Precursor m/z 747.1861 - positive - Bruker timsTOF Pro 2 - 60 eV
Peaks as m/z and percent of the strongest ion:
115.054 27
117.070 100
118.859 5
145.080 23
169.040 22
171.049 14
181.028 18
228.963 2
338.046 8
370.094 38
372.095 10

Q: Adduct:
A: [2M+H]+
Q: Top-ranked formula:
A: C18H16FN3O3S
Q: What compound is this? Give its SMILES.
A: Cc1ccc(F)cc1-c1nnc(NS(=O)(=O)c2ccc3c(c2)CCC3)o1
